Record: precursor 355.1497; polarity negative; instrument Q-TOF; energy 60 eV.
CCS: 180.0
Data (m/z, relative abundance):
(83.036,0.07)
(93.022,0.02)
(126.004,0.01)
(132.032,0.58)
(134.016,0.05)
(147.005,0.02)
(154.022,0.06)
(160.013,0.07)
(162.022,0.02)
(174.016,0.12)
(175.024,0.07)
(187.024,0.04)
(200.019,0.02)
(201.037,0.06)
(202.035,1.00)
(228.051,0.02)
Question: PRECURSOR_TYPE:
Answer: [M-H]-
Question: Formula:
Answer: C15H19F3N6O
Question: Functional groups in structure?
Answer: lactam, pyrimidine, trifluoromethyl
Question: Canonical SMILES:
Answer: CC(C)(C)C1NC(=O)CCC1Nc1cc(C(F)(F)F)nc2ncnn12
Question: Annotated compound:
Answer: (5R,6S)-6-tert-butyl-5-{[5-(trifluoromethyl)-[1,2,4]triazolo[1,5-a]pyrimidin-7-yl]amino}piperidin-2-one
